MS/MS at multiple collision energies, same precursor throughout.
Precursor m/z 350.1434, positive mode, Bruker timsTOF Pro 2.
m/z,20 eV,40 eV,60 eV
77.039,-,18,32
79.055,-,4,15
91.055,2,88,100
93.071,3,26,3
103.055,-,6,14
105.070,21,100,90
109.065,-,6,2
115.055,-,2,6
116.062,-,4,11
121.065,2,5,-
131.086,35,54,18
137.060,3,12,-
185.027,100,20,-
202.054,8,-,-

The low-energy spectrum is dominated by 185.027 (C8H9O3S+), the high-energy spectrum by 91.055 (C7H7+).
{"adduct": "[M+H]+", "fragments": "185.027 C8H9O3S+; 131.086 C10H11+; 116.062 C9H8+; 105.070 C8H9+; 103.055 C8H7+; 93.071 C7H9+; 91.055 C7H7+; 79.055 C6H7+", "formula": "C18H23NO4S", "name": "N-[1-hydroxy-3-(2-methylphenyl)propan-2-yl]-2-methoxy-5-methylbenzene-1-sulfonamide", "smiles": "c1(S(=O)(=O)NC(CO)Cc2ccccc2C)cc(C)ccc1OC"}
